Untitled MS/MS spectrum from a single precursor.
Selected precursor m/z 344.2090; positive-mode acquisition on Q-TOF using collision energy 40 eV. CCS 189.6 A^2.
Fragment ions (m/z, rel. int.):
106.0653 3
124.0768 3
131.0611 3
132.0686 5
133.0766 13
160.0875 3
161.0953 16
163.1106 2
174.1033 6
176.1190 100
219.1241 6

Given [M+H]+, one obtains M = 344.2090 - 1.0073 = 343.2017 Da.
Taking C18H25N5O2 from the 28 candidates at 10 ppm (+2.6 ppm error, RDBE 9).
Consistent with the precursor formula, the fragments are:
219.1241 C11H15N4O+, loss of C7H11NO
176.1190 C10H14N3+, loss of C8H12N2O2
174.1033 C10H12N3+, loss of C8H14N2O2
133.0766 C8H9N2+, loss of C10H17N3O2
132.0686 C8H8N2+, loss of C10H18N3O2
Structural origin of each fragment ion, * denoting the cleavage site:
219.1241 *C(=O)N1CCCC1c1ccc(N(C)C)nn1
176.1190 *CCCC(*)c1ccc(N(C)C)nn1
174.1033 *CCCC(*)c1ccc(N(C)C)nn1
Everything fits c1(C2CCCN2C(=O)c2oc(CCC)nc2C)ccc(N(C)C)nn1, a C18H25N5O2 molecule.
